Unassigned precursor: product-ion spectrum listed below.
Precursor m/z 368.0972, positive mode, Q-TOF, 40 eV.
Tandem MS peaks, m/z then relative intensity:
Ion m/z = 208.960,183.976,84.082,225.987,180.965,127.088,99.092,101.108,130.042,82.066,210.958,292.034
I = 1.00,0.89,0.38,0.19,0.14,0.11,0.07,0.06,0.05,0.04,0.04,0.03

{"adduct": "[M+H]+", "neutral_mass": "367.0895", "precursor_ion": "C16H23BrN3O2+", "diagnostic_ions": "84.082 = tetrahydropyridinium (piperidine type)", "formula": "C16H22BrN3O2", "smiles": "CC(=O)NC(CC(=O)N1CCCC(N)C1)c1ccc(Br)cc1", "name": "N-[3-(3-aminopiperidin-1-yl)-1-(4-bromophenyl)-3-oxopropyl]acetamide"}
